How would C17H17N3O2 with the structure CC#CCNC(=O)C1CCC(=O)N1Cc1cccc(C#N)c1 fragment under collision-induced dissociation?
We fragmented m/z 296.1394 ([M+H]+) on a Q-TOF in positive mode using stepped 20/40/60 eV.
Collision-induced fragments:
84.0447 | 0.040; 89.0389 | 0.261; 116.0500 | 1.000; 199.0872 | 0.516; 296.1396 | 0.050
